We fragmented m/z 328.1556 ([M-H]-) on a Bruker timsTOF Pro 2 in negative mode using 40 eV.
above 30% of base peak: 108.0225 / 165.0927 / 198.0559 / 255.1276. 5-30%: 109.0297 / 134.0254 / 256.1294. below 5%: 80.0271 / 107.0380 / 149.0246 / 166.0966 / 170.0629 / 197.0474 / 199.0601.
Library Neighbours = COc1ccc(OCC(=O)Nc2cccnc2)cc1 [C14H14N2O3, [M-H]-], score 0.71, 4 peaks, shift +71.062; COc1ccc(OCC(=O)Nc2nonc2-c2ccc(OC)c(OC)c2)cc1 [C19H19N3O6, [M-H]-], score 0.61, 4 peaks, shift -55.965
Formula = C19H23NO4
Fragments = 255.1276 C16H17NO2-; 165.0927 C10H13O2-; 134.0254 C7H4NO2-; 108.0225 C6H4O2-; 80.0271 C5H4O-
Groups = amide; methoxy; benzene ring
Smiles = COc1ccc(NC(=O)COc2cccc(OCC(C)C)c2)cc1
Name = N-(4-methoxyphenyl)-2-[3-(2-methylpropoxy)phenoxy]acetamide
